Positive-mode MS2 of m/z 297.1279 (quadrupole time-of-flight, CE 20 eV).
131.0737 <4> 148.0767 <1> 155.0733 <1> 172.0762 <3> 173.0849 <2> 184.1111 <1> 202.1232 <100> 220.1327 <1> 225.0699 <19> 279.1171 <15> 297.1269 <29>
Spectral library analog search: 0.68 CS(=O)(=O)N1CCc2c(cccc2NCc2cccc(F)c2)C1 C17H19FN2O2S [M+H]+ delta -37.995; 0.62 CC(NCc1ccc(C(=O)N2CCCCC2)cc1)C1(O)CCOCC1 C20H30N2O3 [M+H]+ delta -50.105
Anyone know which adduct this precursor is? [M+H]+
What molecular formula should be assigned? C14H20N2O3S
List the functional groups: aniline nitrogen, sulfonamide, benzene ring
Propose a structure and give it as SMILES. CNS(=O)(=O)c1ccc2c(c1)N(CC1CCOC1)CC2
